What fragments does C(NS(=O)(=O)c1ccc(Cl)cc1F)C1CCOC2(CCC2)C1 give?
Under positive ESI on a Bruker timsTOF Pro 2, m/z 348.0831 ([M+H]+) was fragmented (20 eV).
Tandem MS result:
high, above 30% of base peak | 93.070	95.086	109.102	121.102	139.112	155.131	192.953	221.979
CCS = 253.3
